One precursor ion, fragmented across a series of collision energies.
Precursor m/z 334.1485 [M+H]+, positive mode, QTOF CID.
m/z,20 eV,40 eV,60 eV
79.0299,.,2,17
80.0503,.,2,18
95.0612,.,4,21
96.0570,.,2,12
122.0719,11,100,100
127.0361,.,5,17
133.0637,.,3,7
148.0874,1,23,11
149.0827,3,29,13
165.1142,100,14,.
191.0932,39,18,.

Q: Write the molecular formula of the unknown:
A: C16H17F2N5O
Q: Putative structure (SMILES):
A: O=C(NCc1cc(F)ccc1F)N1CCN(c2ncccn2)CC1
